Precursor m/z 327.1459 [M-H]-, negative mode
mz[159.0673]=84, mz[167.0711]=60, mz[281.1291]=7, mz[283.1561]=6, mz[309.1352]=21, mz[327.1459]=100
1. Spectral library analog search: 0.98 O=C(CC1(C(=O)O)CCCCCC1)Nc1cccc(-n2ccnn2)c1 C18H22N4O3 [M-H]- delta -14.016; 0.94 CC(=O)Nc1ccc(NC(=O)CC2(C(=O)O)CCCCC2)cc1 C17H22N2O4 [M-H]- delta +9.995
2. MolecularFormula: C17H20N4O3
3. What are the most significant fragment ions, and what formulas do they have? 309.1352 C17H17N4O2-, 283.1561 C16H19N4O-, 167.0711 C9H11O3-, 159.0673 C8H7N4-
4. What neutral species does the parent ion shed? H2O (water) to 309.1352; CO2 (carbon dioxide) to 283.1561
5. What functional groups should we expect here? carboxylic acid; amide; benzene ring
6. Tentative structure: c1cnnn1-c1cccc(NC(=O)CC2(C(=O)O)CCCCC2)c1
7. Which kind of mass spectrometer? Bruker timsTOF Pro 2
8. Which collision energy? 20 eV
9. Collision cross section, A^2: 181.8
